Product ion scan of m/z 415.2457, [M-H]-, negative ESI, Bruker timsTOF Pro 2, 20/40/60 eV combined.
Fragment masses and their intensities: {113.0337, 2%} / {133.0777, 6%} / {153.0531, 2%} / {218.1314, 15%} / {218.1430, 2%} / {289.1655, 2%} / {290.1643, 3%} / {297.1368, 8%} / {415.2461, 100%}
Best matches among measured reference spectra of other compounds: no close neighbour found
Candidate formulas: C21H32N6O3 (-1.5 ppm), C16H32F4N6O2 (+1.7 ppm), C29H36S (-1.9 ppm), C16H38ClFN6OS (+7.1 ppm), C15H38FN6O2PS (+7.5 ppm); 67 CHNOPSFCl formulas within 10 ppm
What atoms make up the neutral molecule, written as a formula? C21H32N6O3
What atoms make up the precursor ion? C21H31N6O3-
Write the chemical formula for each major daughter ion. 297.1368 C16H17N4O2-; 218.1314 C12H16N3O-; 133.0777 C8H9N2-
Which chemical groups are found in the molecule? amide, pyrazole
Annotation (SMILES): CC(C)NC(=O)c1cnn2c1CC(CNC(=O)CCc1nc(C(C)(C)C)no1)CC2
